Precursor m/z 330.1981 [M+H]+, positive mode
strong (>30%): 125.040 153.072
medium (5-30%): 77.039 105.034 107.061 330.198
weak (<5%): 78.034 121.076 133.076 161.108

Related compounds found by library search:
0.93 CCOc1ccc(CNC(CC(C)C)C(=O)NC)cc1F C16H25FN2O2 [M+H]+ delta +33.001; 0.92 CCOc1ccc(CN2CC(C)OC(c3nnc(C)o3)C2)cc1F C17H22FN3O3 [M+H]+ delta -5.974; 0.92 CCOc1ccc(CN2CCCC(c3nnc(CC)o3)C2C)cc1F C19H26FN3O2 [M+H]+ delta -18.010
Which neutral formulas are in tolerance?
C21H28ClN (-0.6 ppm), C19H24FN3O (+1.5 ppm), C16H25F2N3O2 (-2.0 ppm), C14H24F5N3 (+5.4 ppm); 24 CHNOPSFCl formulas within 10 ppm
What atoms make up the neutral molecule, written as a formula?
C19H24FN3O
Precursor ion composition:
C19H25FN3O+
Tentative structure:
c1ccc(N2CCC(NCc3ccc(OCC)c(F)c3)CC2)nc1
Compound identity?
N-[(4-ethoxy-3-fluorophenyl)methyl]-1-(pyridin-2-yl)piperidin-4-amine
Instrument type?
Bruker timsTOF Pro 2
CE:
20/40/60 eV combined
Collision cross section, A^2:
178.8
